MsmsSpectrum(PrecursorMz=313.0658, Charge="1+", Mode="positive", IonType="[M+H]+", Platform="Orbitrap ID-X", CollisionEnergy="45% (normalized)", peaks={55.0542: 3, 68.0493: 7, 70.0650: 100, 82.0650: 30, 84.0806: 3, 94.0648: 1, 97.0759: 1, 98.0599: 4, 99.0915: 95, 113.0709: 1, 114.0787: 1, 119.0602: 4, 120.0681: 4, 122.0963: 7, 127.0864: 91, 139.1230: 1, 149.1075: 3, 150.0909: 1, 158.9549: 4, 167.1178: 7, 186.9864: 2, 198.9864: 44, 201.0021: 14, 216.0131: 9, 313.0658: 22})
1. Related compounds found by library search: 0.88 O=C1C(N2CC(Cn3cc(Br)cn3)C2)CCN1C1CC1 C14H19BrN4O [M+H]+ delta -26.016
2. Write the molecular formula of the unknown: C12H17BrN4O
3. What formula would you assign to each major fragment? 198.9864 C7H8BrN2+; 127.0864 C6H11N2O+; 99.0915 C5H11N2+; 82.0650 C5H8N+; 70.0650 C4H8N+
4. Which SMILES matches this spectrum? n1cc(Br)cn1CC1CN(C2CCCNC2=O)C1
